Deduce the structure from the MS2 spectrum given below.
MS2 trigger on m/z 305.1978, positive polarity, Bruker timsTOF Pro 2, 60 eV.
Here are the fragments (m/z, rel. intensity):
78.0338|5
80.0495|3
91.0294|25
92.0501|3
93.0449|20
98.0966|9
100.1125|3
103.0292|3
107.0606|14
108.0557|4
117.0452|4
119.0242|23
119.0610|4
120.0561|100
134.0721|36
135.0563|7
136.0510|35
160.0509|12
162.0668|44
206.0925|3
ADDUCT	[M+H]+
NEUTRAL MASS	304.1899
FORMULA	C16H24N4O2
RDBE	7
SMILES	O=C(Nc1cccnc1N1CCOCC1)N1CCCCCC1
NAME	N-[2-(morpholin-4-yl)pyridin-3-yl]azepane-1-carboxamide
